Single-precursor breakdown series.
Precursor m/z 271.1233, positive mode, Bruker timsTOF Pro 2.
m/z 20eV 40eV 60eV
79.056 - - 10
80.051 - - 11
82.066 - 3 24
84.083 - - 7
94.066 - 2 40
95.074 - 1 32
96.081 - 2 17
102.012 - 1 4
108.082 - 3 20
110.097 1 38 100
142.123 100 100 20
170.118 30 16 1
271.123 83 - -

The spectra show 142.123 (C8H16NO+) as the strongest signal at low energy, with 110.097 (C7H12N+) taking its place at high energy.
ADDUCT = [M+H]+
FRAGMENTS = 170.118 C9H16NO2+, 142.123 C8H16NO+, 110.097 C7H12N+, 108.082 C7H10N+, 96.081 C6H10N+, 95.074 C6H9N+, 94.066 C6H8N+, 82.066 C5H8N+
FORMULA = C11H18N4O2S
SMILES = COCC1CCCN(CC(=O)Nc2nncs2)C1
